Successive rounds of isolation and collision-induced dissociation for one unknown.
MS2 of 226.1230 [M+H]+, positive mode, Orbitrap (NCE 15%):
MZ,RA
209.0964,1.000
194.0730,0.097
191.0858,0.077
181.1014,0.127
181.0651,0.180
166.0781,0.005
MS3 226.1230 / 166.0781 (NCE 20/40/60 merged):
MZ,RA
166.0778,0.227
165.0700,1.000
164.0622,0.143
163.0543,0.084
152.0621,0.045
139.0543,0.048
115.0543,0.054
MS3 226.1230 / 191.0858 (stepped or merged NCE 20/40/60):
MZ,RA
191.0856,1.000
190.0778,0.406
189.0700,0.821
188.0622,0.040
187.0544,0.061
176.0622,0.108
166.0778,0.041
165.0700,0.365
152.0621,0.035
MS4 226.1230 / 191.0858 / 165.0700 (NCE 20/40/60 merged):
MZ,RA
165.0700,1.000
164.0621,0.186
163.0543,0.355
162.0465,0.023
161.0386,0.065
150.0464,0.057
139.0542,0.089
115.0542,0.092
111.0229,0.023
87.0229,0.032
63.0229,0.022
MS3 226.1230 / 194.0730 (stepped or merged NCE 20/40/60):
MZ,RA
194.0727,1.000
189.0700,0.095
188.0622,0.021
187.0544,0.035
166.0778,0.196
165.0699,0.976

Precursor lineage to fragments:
C15H16NO+, minus C2H6NO gives C13H10+
C15H16NO+, minus H5NO gives C15H11+, minus C2H2 gives C13H9+
C15H16NO+, minus CH6N gives C14H10O+
Formula: C15H15NO
Smiles: NC1CC1c1ccc(-c2cccc(O)c2)cc1
Name: OG-L002
